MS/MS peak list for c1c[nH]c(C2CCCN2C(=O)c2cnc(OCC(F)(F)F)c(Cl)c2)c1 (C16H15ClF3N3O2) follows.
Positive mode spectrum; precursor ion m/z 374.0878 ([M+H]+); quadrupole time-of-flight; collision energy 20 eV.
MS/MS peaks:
intense (> 30 %):
237.987,307.046
moderate (5–30 %):
120.082
Ion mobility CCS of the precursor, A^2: 188.6
